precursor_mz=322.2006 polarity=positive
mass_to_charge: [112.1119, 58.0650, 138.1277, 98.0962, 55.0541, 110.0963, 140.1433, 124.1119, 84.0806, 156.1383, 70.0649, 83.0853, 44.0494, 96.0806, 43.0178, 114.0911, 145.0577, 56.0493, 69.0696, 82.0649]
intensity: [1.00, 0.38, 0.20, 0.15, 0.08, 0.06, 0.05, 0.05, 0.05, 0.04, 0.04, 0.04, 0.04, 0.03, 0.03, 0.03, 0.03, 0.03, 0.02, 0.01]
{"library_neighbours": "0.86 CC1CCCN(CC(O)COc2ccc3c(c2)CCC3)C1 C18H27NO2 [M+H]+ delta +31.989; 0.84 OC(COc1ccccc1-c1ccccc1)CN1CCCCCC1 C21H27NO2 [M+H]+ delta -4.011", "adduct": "[M+H]+", "neutral_mass": "321.1940", "candidate_formulas": "C18H27NO4 (-2.1 ppm), C11H24FN7O3 (+2.7 ppm), C11H27N7O2S (-4.3 ppm); 7 CHNOPSFCl formulas within 5 ppm", "formula": "C18H27NO4", "fragments": "140.1433 C9H18N+, 138.1277 C9H16N+, 124.1119 C8H14N+, 112.1119 C7H14N+, 110.0963 C7H12N+, 98.0962 C6H12N+, 58.0650 C3H8N+, 55.0541 C4H7+", "groups": "ketone; alcohol; methoxy; tertiary amine; benzene ring", "smiles": "COc1cc(C(C)=O)ccc1OCC(O)CN1CCCCCC1", "instrument": "Orbitrap ID-X", "collision_energy": "NCE 60"}
